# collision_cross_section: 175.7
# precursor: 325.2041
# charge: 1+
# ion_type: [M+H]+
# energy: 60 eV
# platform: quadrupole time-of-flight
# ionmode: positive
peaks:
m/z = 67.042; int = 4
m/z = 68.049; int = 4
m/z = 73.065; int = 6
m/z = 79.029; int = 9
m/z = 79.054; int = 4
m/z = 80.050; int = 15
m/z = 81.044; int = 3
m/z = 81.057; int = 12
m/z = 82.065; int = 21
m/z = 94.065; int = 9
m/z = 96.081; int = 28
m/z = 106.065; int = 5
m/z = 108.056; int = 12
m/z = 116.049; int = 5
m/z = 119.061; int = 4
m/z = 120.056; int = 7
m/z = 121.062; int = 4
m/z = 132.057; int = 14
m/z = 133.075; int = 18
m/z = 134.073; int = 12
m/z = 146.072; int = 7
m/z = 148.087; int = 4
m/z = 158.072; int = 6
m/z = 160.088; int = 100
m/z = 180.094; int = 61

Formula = C16H25FN4O2
Rdbe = 6
Smiles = n1ccc(N2CC(F)CC2CN(C)C(=O)CC(O)C(C)C)nc1
